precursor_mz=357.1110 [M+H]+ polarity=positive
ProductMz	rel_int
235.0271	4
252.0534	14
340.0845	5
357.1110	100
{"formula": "C18H17ClN4O2", "smiles": "COc1cc2c(NC(C)c3ccccn3)c(C(N)=O)cnc2cc1Cl", "instrument": "Orbitrap ID-X", "collision_energy": "NCE 20"}
